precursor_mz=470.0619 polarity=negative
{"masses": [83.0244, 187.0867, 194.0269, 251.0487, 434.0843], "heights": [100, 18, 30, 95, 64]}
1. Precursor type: [M+Cl]-
2. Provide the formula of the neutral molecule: C19H21N3O5S2
3. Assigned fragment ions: 434.0843 C19H20N3O5S2-
4. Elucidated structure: Cc1ccc(S(=O)(=O)Cc2noc(CCNS(=O)(=O)c3ccc(C)cc3)n2)cc1
5. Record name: 4-METHYL-N-(2-{3-[(4-METHYLBENZENESULFONYL)METHYL]-1,2,4-OXADIAZOL-5-YL}ETHYL)BENZENE-1-SULFONAMIDE
6. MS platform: Orbitrap ID-X
7. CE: merged NCE 15/20/60
